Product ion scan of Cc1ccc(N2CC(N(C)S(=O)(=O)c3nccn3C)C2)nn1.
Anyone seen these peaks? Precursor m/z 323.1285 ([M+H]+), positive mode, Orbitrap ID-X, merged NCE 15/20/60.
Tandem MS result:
ProductMz|norm. int.|annotation
83.060|15|C4H7N2+
121.076|8|C7H9N2+
122.071|18|C6H8N3+
134.071|10|C7H8N3+
148.087|64|C8H10N3+
150.102|12|C8H12N3+
259.167|100|
323.128|28|C13H19N6O2S+
